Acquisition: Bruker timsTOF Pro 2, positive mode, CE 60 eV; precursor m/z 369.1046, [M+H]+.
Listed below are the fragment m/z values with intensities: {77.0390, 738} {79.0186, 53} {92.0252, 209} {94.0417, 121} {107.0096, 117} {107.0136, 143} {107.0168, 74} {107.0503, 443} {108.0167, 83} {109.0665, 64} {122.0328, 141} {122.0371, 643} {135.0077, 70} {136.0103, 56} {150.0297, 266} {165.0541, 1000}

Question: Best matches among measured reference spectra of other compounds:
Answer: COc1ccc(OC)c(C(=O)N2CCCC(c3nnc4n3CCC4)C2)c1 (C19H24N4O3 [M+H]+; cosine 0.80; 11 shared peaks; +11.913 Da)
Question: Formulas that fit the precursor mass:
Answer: C23H16N2OS (-2.7 ppm), C17H15F3N2O4 (-2.9 ppm), C15H23ClF2N2S2 (+3.8 ppm), C16H10F2N8O (+7.5 ppm); 140 CHNOPSFCl formulas within 10 ppm
Question: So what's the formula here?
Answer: C17H15F3N2O4
Question: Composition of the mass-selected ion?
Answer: C17H16F3N2O4+
Question: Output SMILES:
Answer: COc1ccc(OC)c(C(=O)NCC(=O)Nc2ccc(F)c(F)c2F)c1
